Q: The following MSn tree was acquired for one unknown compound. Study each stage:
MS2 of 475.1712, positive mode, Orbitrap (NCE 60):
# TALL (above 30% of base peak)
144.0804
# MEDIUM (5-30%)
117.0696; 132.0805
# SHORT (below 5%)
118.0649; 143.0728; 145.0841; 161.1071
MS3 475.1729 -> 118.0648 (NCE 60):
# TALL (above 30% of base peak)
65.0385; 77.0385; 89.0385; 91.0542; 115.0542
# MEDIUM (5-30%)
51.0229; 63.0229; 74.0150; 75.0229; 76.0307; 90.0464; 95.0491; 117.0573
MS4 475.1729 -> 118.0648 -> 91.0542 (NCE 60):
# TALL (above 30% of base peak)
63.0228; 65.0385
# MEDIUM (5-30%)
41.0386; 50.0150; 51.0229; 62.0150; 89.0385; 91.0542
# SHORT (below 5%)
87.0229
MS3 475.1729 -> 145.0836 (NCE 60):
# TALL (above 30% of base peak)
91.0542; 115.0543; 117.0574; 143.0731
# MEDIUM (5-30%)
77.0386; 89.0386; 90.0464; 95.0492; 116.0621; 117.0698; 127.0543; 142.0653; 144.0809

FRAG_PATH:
C24H31N2O4S2+ -(C16H23NO4S2)-> C8H8N+ -(CHN)-> C7H7+
Which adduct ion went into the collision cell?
[M+H]+
Write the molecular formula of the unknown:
C24H30N2O4S2
In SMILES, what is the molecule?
CC(C)(C)c1ccc(S(=O)(=O)C2CS(=O)(=O)CC2NCCc2c[nH]c3ccccc23)cc1
